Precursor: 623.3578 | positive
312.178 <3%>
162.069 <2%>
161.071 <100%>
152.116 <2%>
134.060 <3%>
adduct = [2M+H]+
neutral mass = 311.1746
formula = C17H21N5O
smiles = O=C(c1ccc(NC2CC2)nc1)N1CCCC(c2ccn[nH]2)C1
instrument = Bruker timsTOF Pro 2
collision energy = 60 eV
ccs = 246.9
